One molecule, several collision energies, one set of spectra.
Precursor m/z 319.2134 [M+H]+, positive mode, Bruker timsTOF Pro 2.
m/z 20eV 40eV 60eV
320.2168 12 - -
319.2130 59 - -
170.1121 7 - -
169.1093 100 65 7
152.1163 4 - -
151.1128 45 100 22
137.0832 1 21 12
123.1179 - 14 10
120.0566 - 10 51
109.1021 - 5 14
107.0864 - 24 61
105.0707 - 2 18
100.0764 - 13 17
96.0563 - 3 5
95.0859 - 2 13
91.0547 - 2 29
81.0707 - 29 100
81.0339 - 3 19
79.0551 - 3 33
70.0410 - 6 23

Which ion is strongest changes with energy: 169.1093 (C7H13N4O+) at the low end, 81.0707 (C6H9+) at the high end.
- Peak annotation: 169.1093 C7H13N4O+, 151.1128 C10H15O+, 137.0832 C6H9N4+, 123.1179 C9H15+, 120.0566 C6H6N3+, 109.1021 C8H13+, 107.0864 C8H11+, 105.0707 C8H9+
- Proposed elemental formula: C17H26N4O2
- Structure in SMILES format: CC1(C)CCC(=CC(=O)N2CC(OC)CC2c2ncn[nH]2)CC1
